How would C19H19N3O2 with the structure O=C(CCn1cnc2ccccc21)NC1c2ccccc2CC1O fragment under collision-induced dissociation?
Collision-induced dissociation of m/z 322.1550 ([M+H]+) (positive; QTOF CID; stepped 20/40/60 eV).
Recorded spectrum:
72.044 | 16 <C3H6NO+>; 77.039 | 4 <C6H5+>; 79.054 | 5 <C6H7+>; 91.055 | 4 <C7H7+>; 103.055 | 5 <C8H7+>; 105.070 | 17 <C8H9+>; 115.055 | 6 <C9H7+>; 119.061 | 16 <C7H7N2+>; 133.065 | 41 <C9H9O+>; 173.071 | 5 <C10H9N2O+>; 190.098 | 15 <C10H12N3O+>; 322.156 | 100 <C19H20N3O2+>
Ion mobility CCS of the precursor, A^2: 174.0
